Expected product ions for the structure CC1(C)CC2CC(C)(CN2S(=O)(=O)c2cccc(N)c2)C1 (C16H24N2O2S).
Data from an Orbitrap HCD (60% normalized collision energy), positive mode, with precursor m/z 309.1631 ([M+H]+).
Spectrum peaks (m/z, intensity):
110.060:100 92.049:100(C6H6N+) 95.085:68(C7H11+) 81.069:64(C6H9+) 82.065:22(C5H8N+) 67.054:17(C5H7+) 65.038:17(C5H5+) 93.057:8(C6H7N+) 79.054:8(C6H7+) 57.070:7(C4H9+) 69.069:7(C5H9+) 156.011:6(C6H6NO2S+) 55.054:5(C4H7+) 109.101:4(C8H13+) 93.069:4(C7H9+) 106.065:3 137.132:3(C10H17+) 41.038:2(C3H5+)
